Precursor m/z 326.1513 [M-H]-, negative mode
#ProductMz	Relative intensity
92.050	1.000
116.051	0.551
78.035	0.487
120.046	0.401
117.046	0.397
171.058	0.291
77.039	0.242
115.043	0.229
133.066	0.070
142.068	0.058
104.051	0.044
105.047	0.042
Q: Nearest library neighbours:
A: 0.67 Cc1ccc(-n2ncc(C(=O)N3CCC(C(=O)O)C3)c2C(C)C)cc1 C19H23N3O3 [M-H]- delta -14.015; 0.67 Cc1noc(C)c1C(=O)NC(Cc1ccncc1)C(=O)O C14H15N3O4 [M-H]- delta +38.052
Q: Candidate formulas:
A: C18H21N3O3 (+0.9 ppm), C13H21F4N3O2 (+4.8 ppm), C13H27F2N3S2 (-8.8 ppm); 37 CHNOPSFCl formulas within 10 ppm
Q: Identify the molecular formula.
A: C18H21N3O3
Q: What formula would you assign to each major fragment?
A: 116.051 C8H6N-; 92.050 C6H6N-; 78.035 C5H4N-
Q: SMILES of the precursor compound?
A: CCC(NC(=O)c1ccccc1)C(=O)NCc1cccc(CO)n1
Q: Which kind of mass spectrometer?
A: Bruker timsTOF Pro 2
Q: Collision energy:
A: 60 eV
Q: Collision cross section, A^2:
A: 182.3
